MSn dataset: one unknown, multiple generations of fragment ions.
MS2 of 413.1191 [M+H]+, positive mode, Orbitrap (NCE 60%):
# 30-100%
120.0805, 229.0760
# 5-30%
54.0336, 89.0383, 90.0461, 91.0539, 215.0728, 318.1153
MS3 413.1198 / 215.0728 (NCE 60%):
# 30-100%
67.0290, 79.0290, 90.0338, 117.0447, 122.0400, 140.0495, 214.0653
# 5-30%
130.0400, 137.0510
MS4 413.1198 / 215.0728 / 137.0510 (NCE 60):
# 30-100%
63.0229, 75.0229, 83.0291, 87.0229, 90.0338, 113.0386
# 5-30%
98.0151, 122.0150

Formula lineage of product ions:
C19H18FN6O2S+, minus C8H10N2O2S gives C11H8FN4+
1. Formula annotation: C19H17FN6O2S
2. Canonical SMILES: CNS(=O)(=O)c1ccc(CNc2ccc3nnc(-c4ccccc4F)n3n2)cc1
